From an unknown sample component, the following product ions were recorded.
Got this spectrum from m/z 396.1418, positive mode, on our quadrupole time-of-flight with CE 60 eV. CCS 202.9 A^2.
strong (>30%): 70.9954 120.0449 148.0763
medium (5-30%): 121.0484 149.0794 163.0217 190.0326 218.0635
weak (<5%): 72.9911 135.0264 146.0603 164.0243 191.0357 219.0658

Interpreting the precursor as [M+H]+ gives M = 396.1418 - 1.0073, i.e. 395.1345 Da.
10 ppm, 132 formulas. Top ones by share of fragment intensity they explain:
C20H20F3NO4 +0.2 ppm, 100%
C18H22F5NOS +0.8 ppm, 100%
C18H25N3O3S2 +2.0 ppm, 99%
C23H22FNO2S -2.5 ppm, 99%
C17H21F4NO5 -2.7 ppm, 100%
The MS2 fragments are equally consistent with C18H25N3O3S2 and with C20H20F3NO4; C18H25N3O3S2 is the formula (+2.0 ppm, RDBE 8).
Main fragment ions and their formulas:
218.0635 C12H12NOS+, loss of C6H14N2O2S
190.0326 C10H8NOS+, loss of C8H18N2O2S
Which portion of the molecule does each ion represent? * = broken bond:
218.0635 *Cc1csc(-c2ccc(OCC)cc2)n1
Confirmed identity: N-(1-{[2-(4-ethoxyphenyl)-1,3-thiazol-4-yl]methyl}piperidin-4-yl)methanesulfonamide, C18H25N3O3S2, CCOc1ccc(-c2nc(CN3CCC(NS(C)(=O)=O)CC3)cs2)cc1
